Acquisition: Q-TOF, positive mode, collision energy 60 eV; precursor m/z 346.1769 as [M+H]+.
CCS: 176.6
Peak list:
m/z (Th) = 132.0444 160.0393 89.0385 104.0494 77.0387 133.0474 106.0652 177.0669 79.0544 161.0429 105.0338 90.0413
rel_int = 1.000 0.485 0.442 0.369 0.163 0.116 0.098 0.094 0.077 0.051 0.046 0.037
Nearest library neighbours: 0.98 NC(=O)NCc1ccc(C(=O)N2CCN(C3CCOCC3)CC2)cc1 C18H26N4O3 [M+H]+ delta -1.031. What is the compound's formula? C18H23N3O4. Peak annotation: 177.0669 C9H9N2O2+, 160.0393 C9H6NO2+, 132.0444 C8H6NO+, 106.0652 C7H8N+, 104.0494 C7H6N+, 89.0385 C7H5+, 79.0544 C6H7+, 77.0387 C6H5+. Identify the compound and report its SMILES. C(N)(=O)NCc1ccc(C(=O)N2C(C(=O)O)CC3CCCCC32)cc1.
